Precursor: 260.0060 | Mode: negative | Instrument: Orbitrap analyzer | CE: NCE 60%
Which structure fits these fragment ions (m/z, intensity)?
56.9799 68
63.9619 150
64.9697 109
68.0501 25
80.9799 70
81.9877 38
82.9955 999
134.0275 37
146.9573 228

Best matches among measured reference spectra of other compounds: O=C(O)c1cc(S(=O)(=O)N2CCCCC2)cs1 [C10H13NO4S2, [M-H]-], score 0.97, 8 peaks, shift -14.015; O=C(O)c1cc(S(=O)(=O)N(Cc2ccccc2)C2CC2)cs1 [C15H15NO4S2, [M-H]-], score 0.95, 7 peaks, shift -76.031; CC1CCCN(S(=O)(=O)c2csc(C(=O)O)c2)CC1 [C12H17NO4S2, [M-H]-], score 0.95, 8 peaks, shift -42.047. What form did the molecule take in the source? [M-H]-. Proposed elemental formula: C9H11NO4S2. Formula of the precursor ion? C9H10NO4S2-. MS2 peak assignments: 146.9573 C4H3O2S2-; 134.0275 C4H8NO2S-; 82.9955 C4H3S-; 81.9877 C4H2S-; 80.9799 C4HS-; 64.9697 HO2S-; 63.9619 O2S-. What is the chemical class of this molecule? Thiophene carboxylic acids and derivatives. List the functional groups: carboxylic acid; sulfonamide; pyrrolidine; thiophene. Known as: 4-(Pyrrolidin-1-ylsulfonyl)thiophene-2-carboxylic acid. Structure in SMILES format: c1(S(=O)(=O)N2CCCC2)csc(C(=O)O)c1.
